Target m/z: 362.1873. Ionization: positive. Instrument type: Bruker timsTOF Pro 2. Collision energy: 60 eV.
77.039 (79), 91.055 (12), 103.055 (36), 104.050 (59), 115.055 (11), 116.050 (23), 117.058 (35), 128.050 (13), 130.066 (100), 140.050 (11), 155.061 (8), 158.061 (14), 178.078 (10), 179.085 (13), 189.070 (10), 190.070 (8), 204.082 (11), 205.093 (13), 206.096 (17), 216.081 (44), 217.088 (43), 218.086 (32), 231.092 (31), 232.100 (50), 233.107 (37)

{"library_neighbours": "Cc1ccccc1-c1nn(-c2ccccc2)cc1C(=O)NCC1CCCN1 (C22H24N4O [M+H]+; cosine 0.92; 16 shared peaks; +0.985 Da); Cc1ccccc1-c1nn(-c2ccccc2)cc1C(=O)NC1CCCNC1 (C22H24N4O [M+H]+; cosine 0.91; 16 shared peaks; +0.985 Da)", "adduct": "[M+H]+", "formula": "C22H23N3O2", "rdbe": "13", "groups": "amide, alcohol, benzene ring, pyrazole", "smiles": "Cc1ccccc1-c1nn(-c2ccccc2)cc1C(=O)NCC1(CO)CC1"}
